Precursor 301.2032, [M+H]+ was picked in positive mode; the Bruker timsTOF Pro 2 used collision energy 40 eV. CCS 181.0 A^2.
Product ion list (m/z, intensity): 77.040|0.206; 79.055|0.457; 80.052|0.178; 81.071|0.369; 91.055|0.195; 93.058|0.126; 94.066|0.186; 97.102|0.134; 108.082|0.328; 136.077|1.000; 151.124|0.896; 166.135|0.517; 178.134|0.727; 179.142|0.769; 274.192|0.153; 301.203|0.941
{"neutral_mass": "300.1950", "precursor_ion": "C17H25N4O+", "formula": "C17H24N4O", "smiles": "c1c(C2CCCCCC2)nnn1Cc1noc2c1CCCC2", "name": "3-[(4-cycloheptyl-1H-1,2,3-triazol-1-yl)methyl]-4,5,6,7-tetrahydro-1,2-benzoxazole"}
